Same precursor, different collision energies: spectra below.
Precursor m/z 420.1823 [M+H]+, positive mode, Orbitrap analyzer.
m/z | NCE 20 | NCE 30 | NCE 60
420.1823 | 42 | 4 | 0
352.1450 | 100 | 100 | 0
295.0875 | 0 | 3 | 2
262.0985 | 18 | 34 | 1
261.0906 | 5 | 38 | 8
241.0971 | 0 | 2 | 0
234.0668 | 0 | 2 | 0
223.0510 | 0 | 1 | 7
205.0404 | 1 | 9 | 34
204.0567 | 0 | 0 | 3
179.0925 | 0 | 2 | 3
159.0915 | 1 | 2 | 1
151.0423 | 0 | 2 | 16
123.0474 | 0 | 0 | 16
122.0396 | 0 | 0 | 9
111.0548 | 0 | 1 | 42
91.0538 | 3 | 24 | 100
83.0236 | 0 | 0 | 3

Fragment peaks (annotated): 262.0985 C13H13FN3O2+; 205.0404 C10H6FN2O2+; 91.0538 C7H7+. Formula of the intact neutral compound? C23H22FN5O2. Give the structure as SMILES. O=C(NCCCn1ccnc1)c1nn(-c2ccc(F)cc2)cc1OCc1ccccc1.
